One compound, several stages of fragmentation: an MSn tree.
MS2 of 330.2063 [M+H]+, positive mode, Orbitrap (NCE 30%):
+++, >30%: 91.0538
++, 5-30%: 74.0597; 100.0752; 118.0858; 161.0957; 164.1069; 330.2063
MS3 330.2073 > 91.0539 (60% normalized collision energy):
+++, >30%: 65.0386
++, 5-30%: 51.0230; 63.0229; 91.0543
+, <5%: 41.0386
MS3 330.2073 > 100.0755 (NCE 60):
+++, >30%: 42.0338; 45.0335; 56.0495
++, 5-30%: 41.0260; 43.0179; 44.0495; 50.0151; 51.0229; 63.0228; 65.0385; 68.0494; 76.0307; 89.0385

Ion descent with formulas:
C20H28NO3+ -(C13H21NO3)-> C7H7+
C20H28NO3+ -(C15H18O2)-> C5H10NO+
FORMULA	C20H27NO3
SMILES	Cc1ccc(OCC(O)CN(CCO)Cc2ccccc2)c(C)c1
